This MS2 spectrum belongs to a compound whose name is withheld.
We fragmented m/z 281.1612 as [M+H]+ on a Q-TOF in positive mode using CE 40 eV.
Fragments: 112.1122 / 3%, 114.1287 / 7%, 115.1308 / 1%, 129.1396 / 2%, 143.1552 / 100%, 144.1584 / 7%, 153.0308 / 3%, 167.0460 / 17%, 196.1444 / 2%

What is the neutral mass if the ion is [M+H]+? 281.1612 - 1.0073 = 280.1539 Da.
Even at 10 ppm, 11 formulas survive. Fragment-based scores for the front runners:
C13H20N4O3 +1.4 ppm, 93%
C11H22F2N4S +2.1 ppm, 93%
C8H21ClN8O +4.4 ppm, 91%
C13H20F4N2 -8.3 ppm, 80%
Parsimony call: C13H20N4O3 (+1.4 ppm, RDBE 6) beats C11H22F2N4S, which covers the fragments equally but needs more heteroatom kinds.
Product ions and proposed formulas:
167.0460 C7H7N2O3+, loss of C6H14N2
153.0308 C6H5N2O3+, loss of C7H16N2
Compound: 4,6-dimethoxy-N-[(piperidin-3-yl)methyl]pyrimidine-5-carboxamide. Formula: C13H20N4O3. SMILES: COc1ncnc(OC)c1C(=O)NCC1CCCNC1.
